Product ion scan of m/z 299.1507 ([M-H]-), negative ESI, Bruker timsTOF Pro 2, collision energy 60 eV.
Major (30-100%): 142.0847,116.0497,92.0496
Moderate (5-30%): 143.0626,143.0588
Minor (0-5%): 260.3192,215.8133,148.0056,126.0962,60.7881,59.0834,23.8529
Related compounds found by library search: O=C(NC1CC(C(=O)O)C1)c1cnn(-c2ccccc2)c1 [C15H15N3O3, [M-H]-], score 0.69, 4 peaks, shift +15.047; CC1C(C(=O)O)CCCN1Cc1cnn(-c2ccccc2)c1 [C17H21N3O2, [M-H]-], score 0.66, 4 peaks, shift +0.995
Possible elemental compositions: C16H20N4O2 (-2.2 ppm), C11H20F4N4O (+2.2 ppm), C10H26Cl2N6 (-5.4 ppm), C12H16N10 (+6.8 ppm), C11H26ClFN4S (+9.7 ppm); 26 CHNOPSFCl formulas within 10 ppm
Which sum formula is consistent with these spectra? C16H20N4O2
Interpreted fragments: 143.0626 C9H7N2-
List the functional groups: carboxylic acid, tertiary amine, benzene ring, pyrrolidine
Inferred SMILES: O=C(O)CCC1CCCN1Cc1cn(-c2ccccc2)nn1
